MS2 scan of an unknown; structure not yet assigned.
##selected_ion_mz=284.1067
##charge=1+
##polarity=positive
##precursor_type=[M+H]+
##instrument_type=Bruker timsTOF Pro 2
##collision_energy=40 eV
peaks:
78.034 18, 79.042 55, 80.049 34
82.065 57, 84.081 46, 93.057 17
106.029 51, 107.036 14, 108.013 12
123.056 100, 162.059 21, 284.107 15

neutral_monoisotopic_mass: 283.0991
Give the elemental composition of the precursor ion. C12H18N3O3S+
What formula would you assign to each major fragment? 123.056 C6H7N2O+; 82.065 C5H8N+; 79.042 C5H5N+
Determine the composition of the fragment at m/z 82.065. C5H8N+
Neutral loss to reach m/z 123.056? C6H11NO2S
Characteristic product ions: 84.081 = tetrahydropyridinium (piperidine type)
Formula: C12H17N3O3S
What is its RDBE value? 6
What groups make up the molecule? amide, sulfonamide, pyridine, piperidine
SMILES: CS(=O)(=O)N1CCC(NC(=O)c2ccncc2)CC1
